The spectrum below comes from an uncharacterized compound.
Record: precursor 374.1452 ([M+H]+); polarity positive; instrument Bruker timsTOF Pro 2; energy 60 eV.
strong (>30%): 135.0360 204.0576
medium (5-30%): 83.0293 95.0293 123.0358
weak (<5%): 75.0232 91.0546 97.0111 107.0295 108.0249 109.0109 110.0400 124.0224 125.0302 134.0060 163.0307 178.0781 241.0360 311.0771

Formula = C18H20FN5OS
Smiles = Cc1nc(C(=O)NCC(c2cccs2)N(C)C)nn1-c1ccc(F)cc1
